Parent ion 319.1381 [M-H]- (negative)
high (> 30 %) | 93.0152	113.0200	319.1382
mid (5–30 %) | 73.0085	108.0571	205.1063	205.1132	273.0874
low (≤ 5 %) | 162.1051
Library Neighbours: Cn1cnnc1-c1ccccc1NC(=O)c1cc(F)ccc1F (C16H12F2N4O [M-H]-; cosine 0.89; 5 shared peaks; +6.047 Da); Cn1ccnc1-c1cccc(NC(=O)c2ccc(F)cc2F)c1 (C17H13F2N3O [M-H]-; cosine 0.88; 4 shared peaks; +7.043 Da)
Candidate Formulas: C16H18F2N4O (+1.6 ppm), C16H26F2S2 (+3.1 ppm), C12H25N4O2PS (+5.6 ppm), C15H20N4O4 (-9.6 ppm); 37 CHNOPSFCl formulas within 10 ppm
Formula: C16H18F2N4O
Rdbe: 9
Name: 2,5-difluoro-N-(2-methyl-1-{5H,6H,7H-pyrrolo[2,1-c][1,2,4]triazol-3-yl}propyl)benzamide
Smiles: c1c(F)ccc(F)c1C(=O)NC(c1nnc2n1CCC2)C(C)C
Instrument: Bruker timsTOF Pro 2
Collision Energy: stepped 20/40/60 eV
Ccs: 174.7
